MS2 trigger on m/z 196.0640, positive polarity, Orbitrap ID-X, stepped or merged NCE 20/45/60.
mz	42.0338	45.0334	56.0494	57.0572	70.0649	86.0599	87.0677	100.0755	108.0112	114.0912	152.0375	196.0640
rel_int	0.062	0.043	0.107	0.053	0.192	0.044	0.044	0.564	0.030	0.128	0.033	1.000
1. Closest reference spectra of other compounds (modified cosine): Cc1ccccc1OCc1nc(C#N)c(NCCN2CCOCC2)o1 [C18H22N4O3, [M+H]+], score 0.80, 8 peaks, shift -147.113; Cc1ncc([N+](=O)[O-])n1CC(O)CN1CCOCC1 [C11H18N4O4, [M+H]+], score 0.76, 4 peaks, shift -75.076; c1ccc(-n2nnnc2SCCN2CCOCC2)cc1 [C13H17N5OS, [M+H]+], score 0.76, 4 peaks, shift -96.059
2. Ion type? [M+H]+
3. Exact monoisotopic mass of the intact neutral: 195.0565
4. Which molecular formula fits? C6H13NO4S
5. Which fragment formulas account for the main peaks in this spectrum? 114.0912 C6H12NO+, 100.0755 C5H10NO+, 87.0677 C4H9NO+, 86.0599 C4H8NO+, 70.0649 C4H8N+, 57.0572 C3H7N+, 56.0494 C3H6N+, 42.0338 C2H4N+
6. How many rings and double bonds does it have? 1
7. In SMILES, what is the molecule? O=S(=O)(O)CCN1CCOCC1
8. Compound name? MES
